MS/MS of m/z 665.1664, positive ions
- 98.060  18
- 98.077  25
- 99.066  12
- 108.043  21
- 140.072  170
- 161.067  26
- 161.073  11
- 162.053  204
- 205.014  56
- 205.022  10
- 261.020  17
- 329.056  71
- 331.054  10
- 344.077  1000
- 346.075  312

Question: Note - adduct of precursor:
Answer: [2M+Na]+
Question: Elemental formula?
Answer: C15H16ClN3O3
Question: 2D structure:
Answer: COc1c(Cl)cccc1-c1noc(CCN2CCCC2=O)n1
Question: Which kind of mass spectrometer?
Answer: Bruker timsTOF Pro 2
Question: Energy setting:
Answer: 60 eV
Question: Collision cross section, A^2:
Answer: 229.1
